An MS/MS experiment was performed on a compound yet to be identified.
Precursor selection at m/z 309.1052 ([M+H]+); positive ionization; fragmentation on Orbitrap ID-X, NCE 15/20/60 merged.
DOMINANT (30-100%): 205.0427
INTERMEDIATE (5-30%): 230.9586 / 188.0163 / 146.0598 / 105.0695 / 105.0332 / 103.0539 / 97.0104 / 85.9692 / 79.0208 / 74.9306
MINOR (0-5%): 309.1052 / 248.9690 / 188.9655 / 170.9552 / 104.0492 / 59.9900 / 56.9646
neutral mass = 308.0983
precursor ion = C18H17N2OS+
formula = C18H16N2OS
rdbe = 12
smiles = CC(Sc1nc(=O)cc(-c2ccccc2)[nH]1)c1ccccc1
